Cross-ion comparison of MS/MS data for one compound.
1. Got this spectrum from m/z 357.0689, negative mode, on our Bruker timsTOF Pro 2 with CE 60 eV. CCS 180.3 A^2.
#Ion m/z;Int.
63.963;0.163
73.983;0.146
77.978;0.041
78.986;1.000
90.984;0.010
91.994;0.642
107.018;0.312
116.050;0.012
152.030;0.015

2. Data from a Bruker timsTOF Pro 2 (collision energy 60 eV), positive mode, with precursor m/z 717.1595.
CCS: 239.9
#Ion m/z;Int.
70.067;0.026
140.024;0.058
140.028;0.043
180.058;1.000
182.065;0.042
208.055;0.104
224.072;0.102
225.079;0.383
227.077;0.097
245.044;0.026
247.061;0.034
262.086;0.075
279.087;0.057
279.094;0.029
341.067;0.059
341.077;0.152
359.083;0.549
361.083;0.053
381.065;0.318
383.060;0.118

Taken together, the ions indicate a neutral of 358.0762 from 357.0689 as [M-H]-; 358.0761 from 717.1595 as [2M+H]+.
FORMULA: C15H19ClN2O4S
FRAGMENTS: from the [2M+H]+ precursor, 359.083 C15H20ClN2O4S+; 225.079 C11H14ClN2O+; 180.058 C10H11ClN+
SMILES: c1cccc(Cl)c1N1CCCC(NC(=O)C(C)S(C)(=O)=O)C1=O
